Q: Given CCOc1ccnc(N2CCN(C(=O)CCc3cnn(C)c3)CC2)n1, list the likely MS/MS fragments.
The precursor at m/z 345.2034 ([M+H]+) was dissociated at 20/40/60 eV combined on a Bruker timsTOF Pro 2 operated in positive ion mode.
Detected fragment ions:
> 95.024;3% "C4H3N2O+"
> 95.061;63% "C5H7N2+"
> 96.045;3% "C5H6NO+"
> 110.073;2% "C5H8N3+"
> 112.051;3%
> 136.051;3% "C6H6N3O+"
> 138.067;71% "C6H8N3O+"
> 140.080;3% "C6H10N3O+"
> 164.082;7% "C8H10N3O+"
> 166.098;17% "C8H12N3O+"
> 181.109;10% "C8H13N4O+"
> 209.140;56% "C10H17N4O+"
> 345.204;100% "C17H25N6O2+"
